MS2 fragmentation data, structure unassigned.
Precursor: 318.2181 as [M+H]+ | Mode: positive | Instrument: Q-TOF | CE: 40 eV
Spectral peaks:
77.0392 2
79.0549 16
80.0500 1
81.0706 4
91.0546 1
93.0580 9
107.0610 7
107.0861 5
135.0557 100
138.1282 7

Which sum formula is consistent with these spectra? C18H27N3O2. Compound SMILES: CCOC1CC(N(C)C(=O)NCc2ccncc2)C12CCCC2.
